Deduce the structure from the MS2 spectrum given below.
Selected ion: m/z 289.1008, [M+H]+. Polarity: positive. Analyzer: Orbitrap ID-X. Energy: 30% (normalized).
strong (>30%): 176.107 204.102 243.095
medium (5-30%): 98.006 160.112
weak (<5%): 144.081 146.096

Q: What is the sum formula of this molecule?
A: C15H16N2O2S
Q: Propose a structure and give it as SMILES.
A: Cc1cccc2c1CCN(Cc1nccs1)C2C(=O)O
